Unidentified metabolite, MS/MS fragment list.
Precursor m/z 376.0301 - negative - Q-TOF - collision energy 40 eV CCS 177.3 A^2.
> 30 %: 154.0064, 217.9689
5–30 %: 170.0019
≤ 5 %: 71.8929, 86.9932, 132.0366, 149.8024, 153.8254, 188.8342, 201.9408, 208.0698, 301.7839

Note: [M+Cl]- assumed; M = 376.0301 - 34.9694 = 341.0607 Da.
Mass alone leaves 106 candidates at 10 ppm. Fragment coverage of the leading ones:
C11H11N5O8 -0.2 ppm, 96%
C14H16ClN3O3S +1.8 ppm, 96%
C12H9F6N3O2 +2.4 ppm, 96%
Same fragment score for C14H16ClN3O3S and C11H11N5O8; reported formula C14H16ClN3O3S (error +1.8 ppm, RDBE 8).
Product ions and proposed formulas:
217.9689 C7H5ClNO3S-, loss of C7H11ClN2
154.0064 C7H5ClNO-, loss of C7H11ClN2O2S
Substructure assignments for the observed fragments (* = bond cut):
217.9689 *S(=O)(=O)c1cc(Cl)cc(C(N)=O)c1
154.0064 *c1cc(Cl)cc(C(N)=O)c1
Pretty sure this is 3-chloro-5-[(cyanomethyl)(cyclopentyl)sulfamoyl]benzamide, C14H16ClN3O3S, SMILES N#CCN(C1CCCC1)S(=O)(=O)c1cc(Cl)cc(C(N)=O)c1.
